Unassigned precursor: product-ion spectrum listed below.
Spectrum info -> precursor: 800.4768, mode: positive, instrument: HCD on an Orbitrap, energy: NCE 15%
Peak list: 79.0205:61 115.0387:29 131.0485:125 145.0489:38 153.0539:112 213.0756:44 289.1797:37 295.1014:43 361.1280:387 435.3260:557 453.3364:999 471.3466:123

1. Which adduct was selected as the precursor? [M+NH4]+
2. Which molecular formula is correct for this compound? C41H66O14
3. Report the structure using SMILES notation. CC(=CCCC(C)C1CC(O)C2(C)C3CCC4C(C)(C)C(OC5OCC(O)C(O)C5OC5OC(CO)C(O)C(O)C5O)CCC45CC35CC(O)C12C)C(=O)O
